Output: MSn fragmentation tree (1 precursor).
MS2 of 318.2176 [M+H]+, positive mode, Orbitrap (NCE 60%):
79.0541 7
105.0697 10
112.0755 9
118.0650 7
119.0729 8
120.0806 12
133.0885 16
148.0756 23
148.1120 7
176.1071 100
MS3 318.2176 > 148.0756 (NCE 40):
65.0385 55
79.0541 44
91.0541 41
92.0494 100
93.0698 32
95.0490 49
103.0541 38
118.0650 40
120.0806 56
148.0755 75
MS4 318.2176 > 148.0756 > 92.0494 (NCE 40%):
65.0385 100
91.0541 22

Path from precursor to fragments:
C18H28N3O2+ -(C9H18N2O)-> C9H10NO+ -(C3H4O)-> C6H6N+
1. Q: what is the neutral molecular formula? C18H27N3O2
2. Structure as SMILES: CCN(CC)c1ccc(C(=O)N2CCN3CCOCC3C2)cc1
